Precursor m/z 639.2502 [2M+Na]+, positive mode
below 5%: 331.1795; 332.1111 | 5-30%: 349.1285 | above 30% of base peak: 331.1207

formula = C14H20N4O2S
instrument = Bruker timsTOF Pro 2
collision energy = 20 eV
ccs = 258.7
